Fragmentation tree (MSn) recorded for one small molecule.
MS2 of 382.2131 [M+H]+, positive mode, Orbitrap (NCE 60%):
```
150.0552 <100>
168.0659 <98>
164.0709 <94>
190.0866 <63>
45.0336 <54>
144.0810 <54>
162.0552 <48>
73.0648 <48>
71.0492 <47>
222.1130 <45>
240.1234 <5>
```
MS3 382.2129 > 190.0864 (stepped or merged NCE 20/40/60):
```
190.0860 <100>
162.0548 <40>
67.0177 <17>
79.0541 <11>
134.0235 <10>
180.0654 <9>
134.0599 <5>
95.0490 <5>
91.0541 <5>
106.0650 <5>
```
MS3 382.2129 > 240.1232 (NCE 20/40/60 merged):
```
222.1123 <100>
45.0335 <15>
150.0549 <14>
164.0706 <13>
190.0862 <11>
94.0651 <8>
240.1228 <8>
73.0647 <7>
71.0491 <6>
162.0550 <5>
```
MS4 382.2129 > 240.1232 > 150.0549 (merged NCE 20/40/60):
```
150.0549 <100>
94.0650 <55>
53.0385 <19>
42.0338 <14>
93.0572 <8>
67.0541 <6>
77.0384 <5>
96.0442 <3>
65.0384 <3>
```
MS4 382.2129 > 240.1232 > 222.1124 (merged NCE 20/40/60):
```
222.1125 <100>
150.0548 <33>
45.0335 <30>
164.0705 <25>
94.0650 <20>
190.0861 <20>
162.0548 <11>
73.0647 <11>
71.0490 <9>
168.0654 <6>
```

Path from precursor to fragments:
C22H28N3O3+ -(C11H16N2O)-> C11H12NO2+
FORMULA	C22H27N3O3
SMILES	COCCCn1c(C)cc(C)c(C(=O)NCCc2c[nH]c3ccccc23)c1=O
